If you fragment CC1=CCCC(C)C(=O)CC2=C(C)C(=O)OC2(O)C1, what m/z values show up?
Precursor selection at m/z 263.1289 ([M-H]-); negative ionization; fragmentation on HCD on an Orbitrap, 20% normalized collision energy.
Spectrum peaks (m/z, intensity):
ProductMz  Height
99.045  3
125.024  19
137.097  17
191.144  36
201.128  12
219.138  52
245.117  16
263.128  100
